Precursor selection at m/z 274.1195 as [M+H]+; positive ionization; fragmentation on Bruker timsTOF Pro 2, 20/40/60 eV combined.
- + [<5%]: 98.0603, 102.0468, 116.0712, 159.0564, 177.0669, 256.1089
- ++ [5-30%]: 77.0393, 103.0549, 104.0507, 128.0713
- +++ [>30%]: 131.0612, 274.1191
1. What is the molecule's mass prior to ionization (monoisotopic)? 273.1113
2. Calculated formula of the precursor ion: C14H16N3O3+
3. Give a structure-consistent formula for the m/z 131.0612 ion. C8H7N2+
4. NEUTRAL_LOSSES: H2O (water) to 256.1089
5. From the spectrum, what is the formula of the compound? C14H15N3O3
6. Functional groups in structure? carboxylic acid; amide; benzene ring; pyrrolidine; pyrazole
7. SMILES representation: O=C(O)C1CCN(C(=O)Cn2ncc3ccccc32)C1
8. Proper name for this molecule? 1-[2-(1H-indazol-1-yl)acetyl]pyrrolidine-3-carboxylic acid
